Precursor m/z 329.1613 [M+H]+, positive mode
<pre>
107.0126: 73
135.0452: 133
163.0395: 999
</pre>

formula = C17H20N4O3
fragments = 163.0395 C9H7O3+, 135.0452 C8H7O2+, 107.0126 C6H3O2+
smiles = Cn1cnnc1C1CCN(C(=O)c2ccc3c(c2)OCCO3)CC1
instrument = Bruker timsTOF Pro 2
collision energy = 40 eV
ccs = 178.8
